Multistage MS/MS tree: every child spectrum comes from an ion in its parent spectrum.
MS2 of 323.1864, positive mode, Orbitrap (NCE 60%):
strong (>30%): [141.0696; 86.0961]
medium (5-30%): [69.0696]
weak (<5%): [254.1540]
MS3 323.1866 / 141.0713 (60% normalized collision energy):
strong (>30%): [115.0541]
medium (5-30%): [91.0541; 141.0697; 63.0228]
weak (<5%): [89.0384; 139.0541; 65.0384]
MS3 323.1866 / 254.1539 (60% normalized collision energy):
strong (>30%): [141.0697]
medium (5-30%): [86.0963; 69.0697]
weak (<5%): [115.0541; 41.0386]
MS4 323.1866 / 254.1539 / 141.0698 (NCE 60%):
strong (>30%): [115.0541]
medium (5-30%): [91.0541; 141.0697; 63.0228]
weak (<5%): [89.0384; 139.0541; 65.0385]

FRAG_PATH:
C19H23N4O+, minus C2H3N3 gives C17H20NO+, minus C6H11NO gives C11H9+
{"adduct": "[M+H]+", "formula": "C19H22N4O", "smiles": "CC(C)C(Cn1ccnn1)NC(=O)Cc1cccc2ccccc12"}
